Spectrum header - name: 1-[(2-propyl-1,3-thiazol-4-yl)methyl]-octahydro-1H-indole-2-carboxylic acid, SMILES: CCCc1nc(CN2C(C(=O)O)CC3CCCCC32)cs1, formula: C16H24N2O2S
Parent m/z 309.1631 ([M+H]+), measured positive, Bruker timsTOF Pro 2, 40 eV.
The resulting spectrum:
263.158 : 0.12 (C15H23N2S+)
140.054 : 1.00 (C7H10NS+)
125.030 : 0.05 (C6H7NS+)
70.996 : 0.10
